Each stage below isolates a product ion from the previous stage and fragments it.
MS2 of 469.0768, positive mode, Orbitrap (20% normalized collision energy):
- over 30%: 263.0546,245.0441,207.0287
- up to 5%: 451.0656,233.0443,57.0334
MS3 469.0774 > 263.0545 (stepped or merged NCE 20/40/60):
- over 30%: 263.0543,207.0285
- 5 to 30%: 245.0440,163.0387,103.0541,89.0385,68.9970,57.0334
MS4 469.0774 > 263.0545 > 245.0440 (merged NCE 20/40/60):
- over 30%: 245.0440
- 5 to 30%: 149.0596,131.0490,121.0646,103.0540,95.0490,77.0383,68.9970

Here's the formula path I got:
C23H17O11+ -(C10H6O5)-> C13H11O6+ -(H2O)-> C13H9O5+
Q: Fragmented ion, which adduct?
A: [M+H]+
Q: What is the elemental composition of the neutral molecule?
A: C23H16O11
Q: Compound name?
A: cromolyn
Q: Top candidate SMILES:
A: O=C(O)c1cc(=O)c2c(OCC(O)COc3cccc4oc(C(=O)O)cc(=O)c34)cccc2o1
